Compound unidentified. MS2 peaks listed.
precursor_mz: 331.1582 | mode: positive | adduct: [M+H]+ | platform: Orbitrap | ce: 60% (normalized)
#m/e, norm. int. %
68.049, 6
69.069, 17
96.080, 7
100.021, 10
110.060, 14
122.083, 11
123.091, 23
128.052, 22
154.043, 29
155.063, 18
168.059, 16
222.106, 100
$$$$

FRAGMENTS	222.106 C11H16N3S+, 168.059 C7H10N3S+, 154.043 C6H8N3S+, 110.060 C6H8NO+, 69.069 C5H9+
FORMULA	C17H22N4OS
RDBE	9
GROUPS	aniline nitrogen, pyridine, piperidine
SMILES	n1c(C2CC2)nsc1N1CCC(COc2ccncc2C)CC1
